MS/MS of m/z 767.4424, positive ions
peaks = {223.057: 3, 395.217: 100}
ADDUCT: [2M+Na]+
NEUTRAL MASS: 372.2274
FORMULA: C19H28N6O2
INSTRUMENT: Bruker timsTOF Pro 2
COLLISION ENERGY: 20 eV
CCS: 271.2
